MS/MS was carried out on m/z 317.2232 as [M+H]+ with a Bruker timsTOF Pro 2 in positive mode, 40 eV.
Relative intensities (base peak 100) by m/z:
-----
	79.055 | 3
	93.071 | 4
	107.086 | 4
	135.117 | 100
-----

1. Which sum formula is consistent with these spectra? C19H28N2O2
2. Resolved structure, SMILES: CC1OCCC1C(=O)N(CCC#N)C12CC3CC(CC(C3)C1)C2
